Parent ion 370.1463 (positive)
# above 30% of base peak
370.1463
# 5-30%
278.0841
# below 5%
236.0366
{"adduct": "[M+H]+", "candidate_formulas": "C21H23NO3S (-2.3 ppm), C11H24ClF4N5S (+3.6 ppm), C14H23N7OS2 (-4.1 ppm), C19H22F3NOS (+4.3 ppm), C16H26F3NOS2 (-4.8 ppm); 44 CHNOPSFCl formulas within 5 ppm", "formula": "C21H23NO3S", "fragments": "278.0841 C14H16NO3S+", "name": "Imrecoxib", "smiles": "CCCN1CC(c2ccc(S(C)(=O)=O)cc2)=C(c2ccc(C)cc2)C1=O", "instrument": "Orbitrap ID-X", "collision_energy": "NCE 20"}
